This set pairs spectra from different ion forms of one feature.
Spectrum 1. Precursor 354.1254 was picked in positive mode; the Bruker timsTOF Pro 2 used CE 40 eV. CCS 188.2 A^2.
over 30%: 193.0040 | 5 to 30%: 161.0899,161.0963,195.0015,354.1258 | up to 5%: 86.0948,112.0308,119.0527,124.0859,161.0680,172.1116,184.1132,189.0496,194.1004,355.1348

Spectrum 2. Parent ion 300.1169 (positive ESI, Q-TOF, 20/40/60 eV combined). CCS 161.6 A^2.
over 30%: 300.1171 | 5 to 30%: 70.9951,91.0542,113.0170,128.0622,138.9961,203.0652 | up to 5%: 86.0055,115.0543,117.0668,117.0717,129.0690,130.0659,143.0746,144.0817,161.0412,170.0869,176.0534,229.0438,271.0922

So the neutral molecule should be 331.1362 from 354.1254 as [M+Na]+; 331.1358 from 300.1169 as [M+H-CH3OH]+.
Determine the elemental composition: C17H21N3O2S. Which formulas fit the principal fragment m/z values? from the [M+Na]+ precursor, 193.0040 C6H6N2NaO2S+; 112.0308 C9H4+. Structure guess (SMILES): c1ccc(CC2CCN(C(=O)Nc3nc(COC)cs3)C2)cc1. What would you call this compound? 3-benzyl-N-[4-(methoxymethyl)-1,3-thiazol-2-yl]pyrrolidine-1-carboxamide.
